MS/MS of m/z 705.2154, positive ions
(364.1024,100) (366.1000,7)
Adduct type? [2M+Na]+. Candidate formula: C14H17F2N5OS. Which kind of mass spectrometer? Bruker timsTOF Pro 2. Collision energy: 40 eV. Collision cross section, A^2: 253.8.
